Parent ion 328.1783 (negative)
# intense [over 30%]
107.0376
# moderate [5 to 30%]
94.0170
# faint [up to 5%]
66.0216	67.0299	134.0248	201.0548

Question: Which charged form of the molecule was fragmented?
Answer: [M-H]-
Question: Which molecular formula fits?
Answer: C17H23N5O2
Question: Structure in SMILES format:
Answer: CN1CCN(CCOc2ccc(NC(=O)c3cnc[nH]3)cc2)CC1
Question: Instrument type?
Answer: Bruker timsTOF Pro 2
Question: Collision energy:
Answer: 60 eV
Question: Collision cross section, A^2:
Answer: 195.9
